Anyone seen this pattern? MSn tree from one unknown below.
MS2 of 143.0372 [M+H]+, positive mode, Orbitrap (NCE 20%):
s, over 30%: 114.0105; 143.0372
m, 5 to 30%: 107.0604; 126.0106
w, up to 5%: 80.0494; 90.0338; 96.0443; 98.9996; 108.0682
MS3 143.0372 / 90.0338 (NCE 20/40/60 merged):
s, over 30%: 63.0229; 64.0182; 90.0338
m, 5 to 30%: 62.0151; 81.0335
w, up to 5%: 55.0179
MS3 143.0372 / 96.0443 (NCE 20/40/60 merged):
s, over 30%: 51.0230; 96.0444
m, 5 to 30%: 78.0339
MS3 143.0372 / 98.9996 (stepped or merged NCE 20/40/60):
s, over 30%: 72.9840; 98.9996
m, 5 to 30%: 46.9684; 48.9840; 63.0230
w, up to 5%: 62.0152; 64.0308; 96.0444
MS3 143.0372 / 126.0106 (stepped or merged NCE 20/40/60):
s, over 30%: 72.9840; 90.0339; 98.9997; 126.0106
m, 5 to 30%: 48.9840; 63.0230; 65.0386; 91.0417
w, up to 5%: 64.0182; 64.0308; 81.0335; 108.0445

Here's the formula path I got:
C6H8ClN2+, minus ClH4N gives C6H4N+
C6H8ClN2+, minus CH4N2 gives C5H4Cl+
C6H8ClN2+, minus H3N gives C6H5ClN+
Molecular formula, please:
C6H7ClN2
Can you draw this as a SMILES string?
NCc1ccnc(Cl)c1
